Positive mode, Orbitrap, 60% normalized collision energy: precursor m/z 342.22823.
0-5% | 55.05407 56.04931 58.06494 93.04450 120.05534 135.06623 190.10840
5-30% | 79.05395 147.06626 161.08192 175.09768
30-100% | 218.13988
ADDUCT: [M+H]+
NEUTRAL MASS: 341.2216
FORMULA: C19H27N5O
RDBE: 9
SMILES: N1(c2nnc3ccccn23)CCCN(C(=O)CCC2CCCC2)CC1
NAME: 3-CYCLOPENTYL-1-(4-{[1,2,4]TRIAZOLO[4,3-A]PYRIDIN-3-YL}-1,4-DIAZEPAN-1-YL)PROPAN-1-ONE
